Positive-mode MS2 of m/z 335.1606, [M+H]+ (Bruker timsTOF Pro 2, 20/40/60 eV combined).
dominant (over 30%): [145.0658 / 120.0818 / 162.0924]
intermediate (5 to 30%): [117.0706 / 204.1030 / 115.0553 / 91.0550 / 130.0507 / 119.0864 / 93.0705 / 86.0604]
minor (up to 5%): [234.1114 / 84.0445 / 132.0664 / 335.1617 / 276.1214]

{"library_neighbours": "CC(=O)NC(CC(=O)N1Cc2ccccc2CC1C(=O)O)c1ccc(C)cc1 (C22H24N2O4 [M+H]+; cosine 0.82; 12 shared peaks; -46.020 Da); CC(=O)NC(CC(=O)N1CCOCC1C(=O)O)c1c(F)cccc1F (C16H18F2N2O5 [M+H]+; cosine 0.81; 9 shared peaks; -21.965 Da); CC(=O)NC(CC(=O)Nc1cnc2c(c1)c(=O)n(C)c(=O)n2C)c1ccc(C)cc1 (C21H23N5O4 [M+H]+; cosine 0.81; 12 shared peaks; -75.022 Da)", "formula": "C17H22N2O5", "fragments": "204.1030 C12H14NO2+; 162.0924 C10H12NO+; 145.0658 C10H9O+; 120.0818 C8H10N+; 117.0706 C9H9+", "diagnostic_ions": "91.0550 = benzyl/tropylium", "smiles": "CC(=O)NC(CC(=O)N1CCOCC1C(=O)O)c1ccc(C)cc1", "name": "4-[3-acetamido-3-(4-methylphenyl)propanoyl]morpholine-3-carboxylic acid"}
